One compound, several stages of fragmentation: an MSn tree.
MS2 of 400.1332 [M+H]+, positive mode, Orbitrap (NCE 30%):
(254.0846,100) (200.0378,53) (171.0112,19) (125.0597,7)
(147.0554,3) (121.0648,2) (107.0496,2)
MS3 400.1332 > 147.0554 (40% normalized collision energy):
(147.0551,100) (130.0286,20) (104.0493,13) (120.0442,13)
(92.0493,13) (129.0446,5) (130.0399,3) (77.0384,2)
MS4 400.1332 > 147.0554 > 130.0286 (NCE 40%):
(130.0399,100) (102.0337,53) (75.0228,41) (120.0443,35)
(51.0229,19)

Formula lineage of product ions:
C20H22N3O4S+ -(C12H15NO3S)-> C8H7N2O+ -(H3N)-> C8H4NO+
{"formula": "C20H21N3O4S", "smiles": "COc1cccc(S(=O)(=O)N2CCCC(n3cnc4ccccc4c3=O)C2)c1"}
